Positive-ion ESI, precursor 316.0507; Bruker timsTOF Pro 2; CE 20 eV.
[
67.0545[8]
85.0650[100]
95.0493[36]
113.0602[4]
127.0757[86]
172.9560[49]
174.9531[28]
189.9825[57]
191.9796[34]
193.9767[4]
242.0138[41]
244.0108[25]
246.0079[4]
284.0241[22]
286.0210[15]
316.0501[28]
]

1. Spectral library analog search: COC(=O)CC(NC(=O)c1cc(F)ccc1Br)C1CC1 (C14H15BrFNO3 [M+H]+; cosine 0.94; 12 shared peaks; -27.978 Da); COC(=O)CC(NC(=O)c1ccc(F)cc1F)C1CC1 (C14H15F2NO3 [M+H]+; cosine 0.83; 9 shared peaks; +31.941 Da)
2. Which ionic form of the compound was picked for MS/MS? [M+H]+
3. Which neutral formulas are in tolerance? C14H15Cl2NO3 (+1.7 ppm), C8H16Cl2N5O2P (+4.9 ppm), C11H19Cl2NO3S (-9.0 ppm); 70 CHNOPSFCl formulas within 10 ppm
4. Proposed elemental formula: C14H15Cl2NO3
5. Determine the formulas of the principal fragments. 242.0138 C11H10Cl2NO+; 189.9825 C7H6Cl2NO+; 172.9560 C7H3Cl2O+; 127.0757 C7H11O2+; 85.0650 C5H9O+
6. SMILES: C(=O)(CC(NC(=O)c1cccc(Cl)c1Cl)C1CC1)OC
7. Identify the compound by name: methyl 3-cyclopropyl-3-[(2,3-dichlorophenyl)formamido]propanoate
